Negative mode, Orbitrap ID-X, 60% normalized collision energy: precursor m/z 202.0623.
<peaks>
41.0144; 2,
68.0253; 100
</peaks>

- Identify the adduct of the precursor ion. [M-H]-
- Neutral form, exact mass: 203.0695
- Possible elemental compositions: C10H9N3O2 (+0.5 ppm), C7H13ClF3N (+3.5 ppm), C5H12F3N3S (-4.1 ppm); 4 CHNOPSFCl formulas within 5 ppm
- Chemical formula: C10H9N3O2
- Main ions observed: 68.0253 C2H2N3-
- Note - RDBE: 8
- Structural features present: carboxylic acid, benzene ring
- Write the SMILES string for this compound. n1(Cc2cccc(C(=O)O)c2)ccnn1
